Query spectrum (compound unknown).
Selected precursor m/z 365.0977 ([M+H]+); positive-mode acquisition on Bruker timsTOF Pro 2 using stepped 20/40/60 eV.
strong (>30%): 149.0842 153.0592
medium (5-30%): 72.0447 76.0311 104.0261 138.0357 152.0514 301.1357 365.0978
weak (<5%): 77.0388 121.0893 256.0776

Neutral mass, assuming [M+H]+: 365.0977 - 1.0073 = 364.0904 Da.
Elemental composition C17H17FN2O4S (+3.1 ppm, RDBE 10), picked from 137 formulas within 10 ppm.
Consistent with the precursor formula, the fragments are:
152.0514 C8H7FNO+, loss of C9H11NO3S
138.0357 C7H5FNO+, loss of C10H13NO3S
104.0261 C7H4O+, loss of C10H14FN2O3S
77.0388 C6H5+, loss of C11H13FN2O4S; phenyl
76.0311 C6H4+, loss of C11H14FN2O4S
72.0447 C3H6NO+, loss of C14H12FNO3S
Fragmentation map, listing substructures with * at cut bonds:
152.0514 *N1CCOc2cccc(F)c21
104.0261 *C(=O)c1cccc(*)c1
77.0388 *c1cccc(*)c1
76.0311 *c1cccc(*)c1
Identity: 3-[(5-fluoro-3,4-dihydro-2H-1,4-benzoxazin-4-yl)sulfonyl]-N,N-dimethylbenzamide, C17H17FN2O4S, structure CN(C)C(=O)c1cccc(S(=O)(=O)N2CCOc3cccc(F)c32)c1.
